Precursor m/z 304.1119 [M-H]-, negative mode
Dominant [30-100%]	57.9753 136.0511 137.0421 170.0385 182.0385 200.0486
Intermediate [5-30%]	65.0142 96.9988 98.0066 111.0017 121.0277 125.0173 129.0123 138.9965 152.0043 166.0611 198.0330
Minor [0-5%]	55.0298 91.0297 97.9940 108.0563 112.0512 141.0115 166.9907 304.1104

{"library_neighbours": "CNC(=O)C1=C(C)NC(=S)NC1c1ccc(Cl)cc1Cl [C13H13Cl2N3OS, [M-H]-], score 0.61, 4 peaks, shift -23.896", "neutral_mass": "305.1198", "formula": "C15H19N3O2S", "fragments": "200.0486 C7H10N3O2S-; 182.0385 C7H8N3OS-; 137.0421 C8H9S-", "rdbe": "8", "smiles": "CNC(=O)Cn1c(CO)cnc1SCc1ccccc1C", "instrument": "Orbitrap ID-X, MSn scans merged into one pseudo-MS2", "collision_energy": "merged NCE 15/20/40/60"}
